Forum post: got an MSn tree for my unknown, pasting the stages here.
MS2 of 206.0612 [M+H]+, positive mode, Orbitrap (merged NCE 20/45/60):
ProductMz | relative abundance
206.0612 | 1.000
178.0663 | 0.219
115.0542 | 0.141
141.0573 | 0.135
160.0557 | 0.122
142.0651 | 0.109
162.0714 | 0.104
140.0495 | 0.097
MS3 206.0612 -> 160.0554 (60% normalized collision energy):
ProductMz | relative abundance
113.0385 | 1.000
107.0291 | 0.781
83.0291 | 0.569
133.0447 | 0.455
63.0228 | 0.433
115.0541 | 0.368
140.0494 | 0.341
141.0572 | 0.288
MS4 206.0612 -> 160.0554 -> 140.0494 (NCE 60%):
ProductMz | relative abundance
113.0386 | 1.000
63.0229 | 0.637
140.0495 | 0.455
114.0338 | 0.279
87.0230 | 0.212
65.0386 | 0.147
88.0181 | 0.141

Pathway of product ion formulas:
C11H9FNO2+ -(CH2O2)-> C10H7FN+ -(FH)-> C10H6N+
What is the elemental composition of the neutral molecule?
C11H8FNO2
Suggested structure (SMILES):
Cc1cc(F)c2ncc(C(=O)O)cc2c1
Proposed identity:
8-fluoro-6-methylquinoline-3-carboxylic acid
